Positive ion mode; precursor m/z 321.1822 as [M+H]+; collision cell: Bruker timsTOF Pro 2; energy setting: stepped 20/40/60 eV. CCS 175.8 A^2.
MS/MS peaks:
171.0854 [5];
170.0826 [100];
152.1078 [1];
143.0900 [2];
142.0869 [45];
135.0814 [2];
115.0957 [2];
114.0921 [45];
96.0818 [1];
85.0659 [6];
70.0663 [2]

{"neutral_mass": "320.1736", "precursor_ion": "C17H25N2O4+", "fragments": "170.0826 C8H12NO3+, 142.0869 C7H12NO2+, 114.0921 C6H12NO+, 85.0659 C5H9O+", "formula": "C17H24N2O4", "rdbe": "7", "groups": "amide; lactam; alcohol; methoxy; benzene ring", "smiles": "COc1ccccc1CCNC(=O)CN1CCCCC(O)C1=O"}
